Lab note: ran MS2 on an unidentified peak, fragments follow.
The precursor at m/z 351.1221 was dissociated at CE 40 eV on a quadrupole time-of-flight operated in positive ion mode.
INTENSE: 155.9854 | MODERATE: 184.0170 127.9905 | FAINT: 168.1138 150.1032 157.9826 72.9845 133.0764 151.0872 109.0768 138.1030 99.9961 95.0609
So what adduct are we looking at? [M+H]+
Which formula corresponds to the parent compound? C16H19ClN4O3
Which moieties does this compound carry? amide, pyridine, pyrazole, aryl chloride
Structure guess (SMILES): CCOc1ncc(C(=O)NC2CCOC2c2cnn(C)c2)cc1Cl
